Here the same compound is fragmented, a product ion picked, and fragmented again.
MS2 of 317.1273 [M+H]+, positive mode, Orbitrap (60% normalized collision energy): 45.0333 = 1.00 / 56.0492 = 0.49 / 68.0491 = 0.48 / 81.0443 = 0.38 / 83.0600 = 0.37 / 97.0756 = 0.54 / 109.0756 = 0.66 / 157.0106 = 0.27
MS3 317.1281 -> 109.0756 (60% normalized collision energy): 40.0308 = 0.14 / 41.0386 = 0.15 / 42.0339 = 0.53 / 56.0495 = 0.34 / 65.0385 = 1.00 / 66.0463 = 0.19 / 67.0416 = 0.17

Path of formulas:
C12H21N4O4S+ -(C6H12N2O4S)-> C6H9N2+
Formula	C12H20N4O4S
Smiles	COCC(=O)N1CCN(S(=O)(=O)c2c(C)cnn2C)CC1
Name	1-{4-[(1,4-dimethyl-1H-pyrazol-5-yl)sulfonyl]piperazin-1-yl}-2-methoxyethan-1-one
